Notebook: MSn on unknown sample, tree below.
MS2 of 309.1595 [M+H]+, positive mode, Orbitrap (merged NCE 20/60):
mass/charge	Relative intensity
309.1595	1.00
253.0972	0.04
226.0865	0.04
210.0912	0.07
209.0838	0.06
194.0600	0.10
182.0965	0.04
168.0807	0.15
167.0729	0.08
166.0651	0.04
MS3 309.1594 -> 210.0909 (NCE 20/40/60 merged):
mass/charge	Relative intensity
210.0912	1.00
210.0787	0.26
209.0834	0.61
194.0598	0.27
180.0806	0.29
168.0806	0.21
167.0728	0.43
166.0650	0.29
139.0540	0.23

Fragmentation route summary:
C19H21N2O2+ -(C5H9NO)-> C14H12NO+
Formula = C19H20N2O2
Smiles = CCCCNC(=O)c1cc(-c2ccc(C)o2)nc2ccccc12
Name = N-butyl-2-(5-methylfuran-2-yl)quinoline-4-carboxamide
